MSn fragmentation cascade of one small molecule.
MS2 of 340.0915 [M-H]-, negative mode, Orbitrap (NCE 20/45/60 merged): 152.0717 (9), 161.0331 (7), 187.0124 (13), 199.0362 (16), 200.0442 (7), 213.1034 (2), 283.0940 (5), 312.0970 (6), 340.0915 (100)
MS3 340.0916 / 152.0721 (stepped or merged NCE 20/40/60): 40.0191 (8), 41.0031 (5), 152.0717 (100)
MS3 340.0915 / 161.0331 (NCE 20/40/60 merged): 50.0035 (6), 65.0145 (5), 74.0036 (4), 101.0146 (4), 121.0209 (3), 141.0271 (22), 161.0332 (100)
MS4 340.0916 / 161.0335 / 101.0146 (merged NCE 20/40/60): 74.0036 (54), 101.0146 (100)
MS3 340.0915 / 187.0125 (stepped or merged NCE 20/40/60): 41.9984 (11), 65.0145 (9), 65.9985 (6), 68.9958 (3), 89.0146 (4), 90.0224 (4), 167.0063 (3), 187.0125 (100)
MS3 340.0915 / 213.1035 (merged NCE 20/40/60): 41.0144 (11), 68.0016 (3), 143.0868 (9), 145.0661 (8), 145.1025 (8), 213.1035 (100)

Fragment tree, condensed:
C15H13F3N3O3-, minus C7H3F3N2O gives C8H10NO2-
C15H13F3N3O3-, minus C9H9NO3 gives C6H4F3N2-, minus F3H3 gives C6HN2-
C15H13F3N3O3-, minus C8H11NO2 gives C7H2F3N2O-
FORMULA: C15H14F3N3O3
SMILES: O=C(Nc1ccc(C(F)(F)F)nc1)c1coc(C2CCOCC2)n1
